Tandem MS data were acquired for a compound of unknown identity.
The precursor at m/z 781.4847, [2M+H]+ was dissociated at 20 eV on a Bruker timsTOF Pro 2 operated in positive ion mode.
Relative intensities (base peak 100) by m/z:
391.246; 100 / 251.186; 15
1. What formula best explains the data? C19H30N6O3
2. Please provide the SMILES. CC(C)n1ccc(C(=O)N(C)CC2CCCN2C(=O)CN2CCCNC2=O)n1
